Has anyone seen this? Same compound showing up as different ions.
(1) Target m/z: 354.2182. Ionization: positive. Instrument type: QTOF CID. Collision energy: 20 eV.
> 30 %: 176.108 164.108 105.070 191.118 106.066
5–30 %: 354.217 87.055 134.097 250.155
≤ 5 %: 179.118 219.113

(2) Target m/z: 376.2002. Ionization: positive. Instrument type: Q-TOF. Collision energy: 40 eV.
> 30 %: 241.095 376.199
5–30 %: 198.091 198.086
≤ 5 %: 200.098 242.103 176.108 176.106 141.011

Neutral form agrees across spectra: 353.2109 from 354.2182 as [M+H]+, 353.2110 from 376.2002 as [M+Na]+.
Proposed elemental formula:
C21H27N3O2
Label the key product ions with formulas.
from the [M+Na]+ precursor, 241.095 C12H14N2NaO2+
Resolved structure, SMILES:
CC(C)C(=O)Nc1ccc(CNC(=O)N(C)C(C)c2ccccc2)cc1
